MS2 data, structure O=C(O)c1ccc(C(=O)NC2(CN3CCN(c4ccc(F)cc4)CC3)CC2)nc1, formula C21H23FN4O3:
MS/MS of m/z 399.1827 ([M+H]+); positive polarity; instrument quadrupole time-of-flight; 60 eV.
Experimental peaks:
strong (>30%): 122.0240
medium (5-30%): 138.0719 140.0345 150.0190 191.0453
weak (<5%): 78.0344 94.0293 149.0354
